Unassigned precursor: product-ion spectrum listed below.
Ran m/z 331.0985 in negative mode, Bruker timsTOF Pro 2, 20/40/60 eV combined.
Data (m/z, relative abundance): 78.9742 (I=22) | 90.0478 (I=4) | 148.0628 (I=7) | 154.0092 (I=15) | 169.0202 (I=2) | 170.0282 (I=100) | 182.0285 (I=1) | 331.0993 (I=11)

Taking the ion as [M-H]-, the neutral mass is 331.0985 + 1.0073 = 332.1058 Da.
79 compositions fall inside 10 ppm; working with C14H16N6O2S (+0.7 ppm; RDBE 10).
The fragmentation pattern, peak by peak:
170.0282 C7H8NO2S-, loss of C7H7N5
148.0628 C6H6N5-, loss of C8H9NO2S
90.0478 C7H6-, loss of C7H9N6O2S
78.9742 HNO2S-, loss of C14H14N5
Substructures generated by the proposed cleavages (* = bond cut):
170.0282 *Cc1ccc(S(N)(=O)=O)cc1
148.0628 *Nc1ccc2nc(C)nn2n1
90.0478 *Cc1ccc(*)cc1
78.9742 *S(N)(=O)=O
Structure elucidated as Cc1nc2ccc(NCCc3ccc(S(N)(=O)=O)cc3)nn2n1; its formula is C14H16N6O2S.
